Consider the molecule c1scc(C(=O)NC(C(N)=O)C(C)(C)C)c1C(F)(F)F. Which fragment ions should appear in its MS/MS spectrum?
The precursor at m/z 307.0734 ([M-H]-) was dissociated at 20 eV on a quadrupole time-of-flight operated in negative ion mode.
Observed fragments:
(80.9792, 3)[C4HS-] (98.0119, 10)[C3H2N2O2-] (150.9860, 13) (155.0823, 100)[C7H11N2O2-] (229.9979, 3)[C8H4F2N2O2S-] (307.0734, 36)[C12H14F3N2O2S-]
CCS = 172.1
